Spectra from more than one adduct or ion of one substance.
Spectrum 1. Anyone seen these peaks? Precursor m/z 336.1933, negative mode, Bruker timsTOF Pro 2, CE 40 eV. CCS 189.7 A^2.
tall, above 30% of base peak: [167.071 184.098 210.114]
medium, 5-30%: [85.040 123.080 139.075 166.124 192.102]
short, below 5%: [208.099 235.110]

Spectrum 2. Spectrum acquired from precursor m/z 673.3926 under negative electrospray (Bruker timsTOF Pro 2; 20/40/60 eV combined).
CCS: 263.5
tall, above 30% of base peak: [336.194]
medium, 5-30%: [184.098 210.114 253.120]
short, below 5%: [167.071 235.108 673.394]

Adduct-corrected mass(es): 337.2006 from 336.1933 as [M-H]-, 337.1999 from 673.3926 as [2M-H]-.
Q: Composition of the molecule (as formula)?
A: C17H27N3O4
Q: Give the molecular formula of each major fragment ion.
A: from the [M-H]- precursor, 210.114 C11H16NO3-; 192.102 C11H14NO2-; 184.098 C9H14NO3-; 167.071 C9H11O3-; 123.080 C8H11O-
Q: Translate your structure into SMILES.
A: CC(NC(=O)CC1CCC(C(=O)O)CC1)c1nc(C(C)(C)C)no1
